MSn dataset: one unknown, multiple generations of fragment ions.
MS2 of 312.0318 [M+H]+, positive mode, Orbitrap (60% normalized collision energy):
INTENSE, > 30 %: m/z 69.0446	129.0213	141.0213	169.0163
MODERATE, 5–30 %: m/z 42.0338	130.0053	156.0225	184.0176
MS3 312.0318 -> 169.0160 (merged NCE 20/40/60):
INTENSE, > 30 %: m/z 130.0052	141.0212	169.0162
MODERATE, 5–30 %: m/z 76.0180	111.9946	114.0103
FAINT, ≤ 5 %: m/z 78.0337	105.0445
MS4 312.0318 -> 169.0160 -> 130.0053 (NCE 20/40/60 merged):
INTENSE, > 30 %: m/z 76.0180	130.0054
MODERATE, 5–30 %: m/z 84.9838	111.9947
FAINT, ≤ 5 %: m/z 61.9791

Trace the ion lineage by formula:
C11H11ClN5O2S+ -(C4H5N3OS)-> C7H6ClN2O+ -(C2HN)-> C5H5ClNO+
FORMULA: C11H10ClN5O2S
SMILES: Cc1n[nH]c(SCC(=O)Nc2ccc(Cl)cn2)nc1=O
